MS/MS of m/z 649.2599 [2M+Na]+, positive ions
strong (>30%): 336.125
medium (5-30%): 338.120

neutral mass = 313.1348
formula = C15H23NO4S
instrument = Bruker timsTOF Pro 2
collision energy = 20 eV
ccs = 253.0
